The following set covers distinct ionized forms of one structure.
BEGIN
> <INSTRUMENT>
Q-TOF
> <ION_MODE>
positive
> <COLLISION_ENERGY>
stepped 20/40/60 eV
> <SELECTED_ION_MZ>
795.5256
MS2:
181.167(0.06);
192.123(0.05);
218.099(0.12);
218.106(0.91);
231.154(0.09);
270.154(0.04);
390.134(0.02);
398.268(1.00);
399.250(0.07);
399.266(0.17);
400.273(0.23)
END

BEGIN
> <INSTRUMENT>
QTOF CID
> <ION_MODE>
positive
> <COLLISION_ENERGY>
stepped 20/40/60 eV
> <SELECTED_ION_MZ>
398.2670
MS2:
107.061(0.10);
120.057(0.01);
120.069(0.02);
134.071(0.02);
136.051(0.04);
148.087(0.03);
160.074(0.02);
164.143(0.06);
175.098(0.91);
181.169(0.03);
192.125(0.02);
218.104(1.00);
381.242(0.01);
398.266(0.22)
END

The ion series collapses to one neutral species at 397.2592 from 795.5256 as [2M+H]+, 397.2597 from 398.2670 as [M+H]+.
- What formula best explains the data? C21H31N7O
- Note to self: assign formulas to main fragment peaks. from the [M+H]+ precursor, 218.104 C10H12N5O+; 181.169 C11H21N2+; 175.098 C9H11N4+; 164.143 C11H18N+; 136.051 C6H6N3O+
- What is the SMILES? Cn1ccnc1C(NC(=O)NCC1(N)C2CC3CC(C2)CC1C3)c1nccn1C
- Best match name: 1-[(2-aminoadamantan-2-yl)methyl]-3-[bis(1-methyl-1H-imidazol-2-yl)methyl]urea
